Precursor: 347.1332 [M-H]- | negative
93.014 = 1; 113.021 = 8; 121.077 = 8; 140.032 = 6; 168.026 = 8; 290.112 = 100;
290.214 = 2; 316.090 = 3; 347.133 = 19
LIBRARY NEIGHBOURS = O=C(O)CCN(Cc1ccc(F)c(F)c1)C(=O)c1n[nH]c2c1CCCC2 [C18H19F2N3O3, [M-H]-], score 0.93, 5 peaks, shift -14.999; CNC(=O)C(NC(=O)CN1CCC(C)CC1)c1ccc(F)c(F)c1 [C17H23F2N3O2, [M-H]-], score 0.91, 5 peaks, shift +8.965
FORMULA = C17H18F2N4O2
SMILES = CN(C)c1ccc(C(=O)NC(C(=O)NC)c2ccc(F)c(F)c2)cn1
INSTRUMENT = Bruker timsTOF Pro 2
COLLISION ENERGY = stepped 20/40/60 eV
CCS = 187.1
